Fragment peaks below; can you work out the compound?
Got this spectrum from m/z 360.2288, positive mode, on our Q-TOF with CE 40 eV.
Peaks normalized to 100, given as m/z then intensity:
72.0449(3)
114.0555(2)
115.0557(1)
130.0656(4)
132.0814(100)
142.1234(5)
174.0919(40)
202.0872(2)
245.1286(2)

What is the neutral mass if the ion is [M+H]+? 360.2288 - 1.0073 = 359.2215 Da.
Elemental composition C20H29N3O3 (+1.8 ppm, RDBE 8), picked from 28 formulas within 10 ppm.
Which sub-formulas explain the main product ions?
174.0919 C11H12NO+, loss of C9H18N2O2
142.1234 C8H16NO+, loss of C12H14N2O2
132.0814 C9H10N+, loss of C11H20N2O3
130.0656 C9H8N+, loss of C11H22N2O3
72.0449 C3H6NO+, loss of C17H24N2O2
Rough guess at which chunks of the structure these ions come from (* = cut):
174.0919 *C1Cc2ccccc2CN1C(C)=O
142.1234 *CCN1CCOC(C)(C)C1
132.0814 *C1Cc2ccccc2CN1*
130.0656 *C1Cc2ccccc2CN1*
These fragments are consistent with 2-acetyl-N-[2-(2,2-dimethylmorpholin-4-yl)ethyl]-1,2,3,4-tetrahydroisoquinoline-3-carboxamide, C20H29N3O3 (CC(=O)N1Cc2ccccc2CC1C(=O)NCCN1CCOC(C)(C)C1).
